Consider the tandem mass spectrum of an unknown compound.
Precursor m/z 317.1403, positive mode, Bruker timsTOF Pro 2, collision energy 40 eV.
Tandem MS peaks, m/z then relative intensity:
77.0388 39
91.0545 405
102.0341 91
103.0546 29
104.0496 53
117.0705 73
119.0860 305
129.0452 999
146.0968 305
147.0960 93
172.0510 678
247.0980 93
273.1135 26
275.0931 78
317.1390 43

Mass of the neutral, [M+H]+ basis: 317.1403 - 1.0073 = 316.1330 Da
Considering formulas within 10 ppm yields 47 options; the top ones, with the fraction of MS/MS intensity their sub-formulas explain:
C16H17FN4O2 -1.7 ppm, 91%
C19H16N4O +1.9 ppm, 97%
C14H16F4N4 +6.1 ppm, 76%
C16H20N4OS -8.7 ppm, 91%
The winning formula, C19H16N4O, shows a +1.9 ppm deviation and RDBE 14.
Assigned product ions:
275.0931 C16H11N4O+, loss of propene (C3H6)
247.0980 C15H11N4+, loss of C4H6O
119.0860 C9H11+, loss of C10H6N4O
117.0705 C9H9+, loss of C10H8N4O
91.0545 C7H7+, loss of C12H10N4O; benzyl/tropylium
77.0388 C6H5+, loss of C13H12N4O; phenyl
Match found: C19H16N4O / c1ccc2c(c1)ncn1nc(-c3ccc(C(C)C)cc3)c(=O)nc21
